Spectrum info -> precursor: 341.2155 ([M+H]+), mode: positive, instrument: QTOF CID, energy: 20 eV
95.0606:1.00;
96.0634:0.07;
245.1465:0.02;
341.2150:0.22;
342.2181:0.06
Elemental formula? C17H26F2N4O
Write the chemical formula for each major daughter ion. 95.0606 C5H7N2+
Functional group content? amide; tertiary amine; pyrazole
What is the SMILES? Cn1cc(CN2CCCN(C(=O)C3CCCC(F)(F)C3)CC2)cn1
